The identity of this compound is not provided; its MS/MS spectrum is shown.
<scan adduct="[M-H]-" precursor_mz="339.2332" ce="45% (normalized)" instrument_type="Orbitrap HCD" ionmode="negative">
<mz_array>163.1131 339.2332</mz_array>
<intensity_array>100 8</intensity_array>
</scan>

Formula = C23H32O2
Smiles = Cc1cc(Cc2cc(C)cc(C(C)(C)C)c2O)c(O)c(C(C)(C)C)c1
Name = Antioxidant 2246
